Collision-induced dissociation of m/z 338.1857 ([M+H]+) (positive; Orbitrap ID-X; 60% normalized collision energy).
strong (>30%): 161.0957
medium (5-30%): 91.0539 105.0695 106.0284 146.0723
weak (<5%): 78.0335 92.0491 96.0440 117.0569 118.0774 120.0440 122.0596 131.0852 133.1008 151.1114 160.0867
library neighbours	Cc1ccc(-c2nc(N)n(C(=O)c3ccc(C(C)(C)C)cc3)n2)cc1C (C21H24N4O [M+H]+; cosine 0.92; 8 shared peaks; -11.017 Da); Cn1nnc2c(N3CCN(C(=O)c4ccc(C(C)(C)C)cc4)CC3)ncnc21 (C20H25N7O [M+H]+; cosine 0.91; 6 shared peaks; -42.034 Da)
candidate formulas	C12H24F5N3O2 (-1.3 ppm), C20H23N3O2 (-1.8 ppm), C11H25FN7O2P (-2.1 ppm), C13H20FN9O (+2.8 ppm), C14H29Cl2N5 (-4.7 ppm); 15 CHNOPSFCl formulas within 5 ppm
formula	C20H23N3O2
fragments	161.0957 C11H13O+; 122.0596 C7H8NO+; 106.0284 C6H4NO+; 78.0335 C5H4N+
smiles	CC1=NN(C(=O)c2ccc(C(C)(C)C)cc2)C(O)(c2cccnc2)C1
